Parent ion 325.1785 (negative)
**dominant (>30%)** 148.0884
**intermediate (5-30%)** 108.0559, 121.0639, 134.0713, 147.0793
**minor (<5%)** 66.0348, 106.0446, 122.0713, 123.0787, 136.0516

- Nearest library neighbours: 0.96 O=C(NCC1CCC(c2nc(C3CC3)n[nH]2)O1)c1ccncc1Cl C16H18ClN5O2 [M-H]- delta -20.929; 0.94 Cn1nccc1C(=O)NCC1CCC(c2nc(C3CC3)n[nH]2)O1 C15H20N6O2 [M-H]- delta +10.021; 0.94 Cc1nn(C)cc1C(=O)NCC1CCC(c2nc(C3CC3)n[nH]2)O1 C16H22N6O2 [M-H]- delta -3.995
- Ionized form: [M-H]-
- Neutral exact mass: 326.1855
- What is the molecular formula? C17H22N6O
- Which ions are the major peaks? 148.0884 C8H10N3-; 134.0713 C7H8N3-; 108.0559 C5H6N3-
- Give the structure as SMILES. Cn1cc(CNCC2CCC(c3nc(C4CC4)n[nH]3)O2)cc1C#N
- MS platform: Bruker timsTOF Pro 2
- Collision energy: 60 eV
- CCS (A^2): 179.4
